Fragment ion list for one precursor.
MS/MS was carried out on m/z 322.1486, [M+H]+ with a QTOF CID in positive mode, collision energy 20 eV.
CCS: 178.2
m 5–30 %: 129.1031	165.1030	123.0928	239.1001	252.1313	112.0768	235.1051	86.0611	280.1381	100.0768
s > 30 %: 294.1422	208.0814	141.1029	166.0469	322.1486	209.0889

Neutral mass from [M+H]+: 322.1486 - 1.0073 = 321.1413 Da.
Taking C15H17F2N5O from the 29 candidates at 10 ppm (+3.8 ppm error, RDBE 9).
Candidate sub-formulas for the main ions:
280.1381 C13H16F2N5+, loss of ketene (C2H2O)
141.1029 C7H13N2O+, loss of C8H5F2N3
129.1031 C6H13N2O+, loss of C9H5F2N3
112.0768 C6H10NO+, loss of C9H8F2N4
100.0768 C5H10NO+, loss of C10H8F2N4
86.0611 C4H8NO+, loss of C11H10F2N4
The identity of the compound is Fc1cccc(F)c1-n1cc(CN2CCN(C(C)=O)CC2)nn1, formula C15H17F2N5O.
